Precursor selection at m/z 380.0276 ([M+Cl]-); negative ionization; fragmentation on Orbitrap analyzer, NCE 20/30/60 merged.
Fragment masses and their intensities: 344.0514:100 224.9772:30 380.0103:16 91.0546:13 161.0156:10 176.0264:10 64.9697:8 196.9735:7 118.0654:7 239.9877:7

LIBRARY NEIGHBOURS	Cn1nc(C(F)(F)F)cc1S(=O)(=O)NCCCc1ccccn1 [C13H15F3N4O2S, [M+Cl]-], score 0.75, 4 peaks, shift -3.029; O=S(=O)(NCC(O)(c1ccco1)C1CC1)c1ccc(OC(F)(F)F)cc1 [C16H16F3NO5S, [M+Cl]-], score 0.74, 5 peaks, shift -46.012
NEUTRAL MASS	345.0590
CANDIDATE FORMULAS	C9H20N3O5PS2 (0.0 ppm), C11H13ClFN7OS (+2.1 ppm), C18H16ClNO2S (-2.4 ppm), C11H12F5N3O2S (+3.4 ppm); 53 CHNOPSFCl formulas within 5 ppm
FORMULA	C18H16ClNO2S
FRAGMENTS	344.0514 C18H15ClNO2S-; 239.9877 C10H7ClNO2S-; 224.9772 C10H6ClO2S-; 161.0156 C10H6Cl-; 118.0654 C8H8N-; 91.0546 C7H7-; 64.9697 HO2S-
RDBE	11
SMILES	O=S(=O)(NCCc1ccccc1)c1ccc(Cl)c2ccccc12
NAME	4-chloro-N-(2-phenylethyl)-1-naphthalenesulfonamide
